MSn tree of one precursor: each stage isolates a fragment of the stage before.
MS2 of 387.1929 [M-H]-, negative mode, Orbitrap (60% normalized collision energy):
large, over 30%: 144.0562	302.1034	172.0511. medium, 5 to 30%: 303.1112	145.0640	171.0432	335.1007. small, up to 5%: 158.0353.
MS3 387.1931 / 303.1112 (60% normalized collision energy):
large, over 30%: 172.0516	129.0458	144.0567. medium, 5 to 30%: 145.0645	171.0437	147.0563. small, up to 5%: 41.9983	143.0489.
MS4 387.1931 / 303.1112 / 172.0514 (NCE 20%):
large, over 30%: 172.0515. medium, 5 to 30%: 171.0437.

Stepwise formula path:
C22H23N6O-, minus C5H10N gives C17H13N5O-, minus C8H7N2 gives C9H6N3O-
{"formula": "C22H24N6O", "class": "Benzimidazoles", "smiles": "CC1CCCN1Cc1nc2ccc(NC(=O)c3ccc4c(cnn4C)c3)cc2[nH]1"}
